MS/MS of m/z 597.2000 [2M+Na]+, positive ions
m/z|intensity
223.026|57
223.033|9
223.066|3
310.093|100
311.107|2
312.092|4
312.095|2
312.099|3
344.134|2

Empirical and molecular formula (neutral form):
C10H17N5O3S
Annotate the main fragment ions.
223.026 C6H8N4NaO2S+
Structural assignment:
O=S(=O)(NC1CCCn2ncnc21)N1CCOCC1
MS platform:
Bruker timsTOF Pro 2
Collision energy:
40 eV
